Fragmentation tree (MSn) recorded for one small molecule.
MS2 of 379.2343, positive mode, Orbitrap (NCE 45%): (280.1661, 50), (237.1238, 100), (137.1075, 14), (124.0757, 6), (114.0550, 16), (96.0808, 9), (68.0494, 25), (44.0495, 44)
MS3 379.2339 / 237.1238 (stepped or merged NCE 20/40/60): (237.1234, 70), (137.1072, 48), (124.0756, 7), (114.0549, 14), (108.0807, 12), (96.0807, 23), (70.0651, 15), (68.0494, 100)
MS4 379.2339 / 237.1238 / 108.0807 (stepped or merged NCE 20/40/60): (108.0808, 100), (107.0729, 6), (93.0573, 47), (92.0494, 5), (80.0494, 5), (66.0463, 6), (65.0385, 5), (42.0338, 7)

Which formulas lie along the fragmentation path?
C19H31N4O4+, minus C7H14N2O gives C12H17N2O3+, minus C5H7NO3 gives C7H10N+
Fragmented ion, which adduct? [M+H]+
Candidate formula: C19H30N4O4
Connectivity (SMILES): CCC(=O)N1CC2OC(=O)N(C3CCN(CC(=O)N(C)C4CC4)CC3)C2C1
